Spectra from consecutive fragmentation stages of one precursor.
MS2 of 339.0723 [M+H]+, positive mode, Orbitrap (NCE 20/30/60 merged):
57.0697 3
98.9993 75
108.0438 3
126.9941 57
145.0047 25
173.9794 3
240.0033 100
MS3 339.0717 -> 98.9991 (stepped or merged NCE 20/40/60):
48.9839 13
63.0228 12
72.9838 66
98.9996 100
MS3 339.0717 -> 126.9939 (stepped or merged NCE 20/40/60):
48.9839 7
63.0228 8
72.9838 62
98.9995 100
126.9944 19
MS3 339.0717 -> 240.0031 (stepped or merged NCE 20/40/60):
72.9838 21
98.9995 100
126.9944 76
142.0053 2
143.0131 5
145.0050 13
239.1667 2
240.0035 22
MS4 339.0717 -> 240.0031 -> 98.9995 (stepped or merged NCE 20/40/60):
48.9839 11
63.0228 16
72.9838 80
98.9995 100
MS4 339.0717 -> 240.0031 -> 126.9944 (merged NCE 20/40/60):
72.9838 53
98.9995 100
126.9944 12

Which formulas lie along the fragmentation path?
C13H15ClF3N2O3+ -(C5H9NO)-> C8H6ClF3NO2+ -(C3H2F3NO2)-> C5H4Cl+
C13H15ClF3N2O3+ -(C5H9NO)-> C8H6ClF3NO2+ -(C2H2F3NO)-> C6H4ClO+
Q: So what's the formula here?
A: C13H14ClF3N2O3
Q: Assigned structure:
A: C(F)(F)(F)C1(NC(=O)NC(C)CC)Oc2ccc(Cl)cc2O1
